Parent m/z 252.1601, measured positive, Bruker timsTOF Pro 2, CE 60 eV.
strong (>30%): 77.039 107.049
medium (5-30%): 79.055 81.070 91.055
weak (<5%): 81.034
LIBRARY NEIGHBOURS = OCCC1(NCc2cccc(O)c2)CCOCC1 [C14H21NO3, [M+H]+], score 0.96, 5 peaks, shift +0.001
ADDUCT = [M+H]+
CANDIDATE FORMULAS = C11H22FNO4 (-1.8 ppm), C14H21NO3 (+2.7 ppm), C12H23F2NS (+3.6 ppm); 8 CHNOPSFCl formulas within 10 ppm
FORMULA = C14H21NO3
GROUPS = phenol; alcohol; secondary amine; benzene ring
SMILES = OCCC1(NCc2ccc(O)cc2)CCOCC1
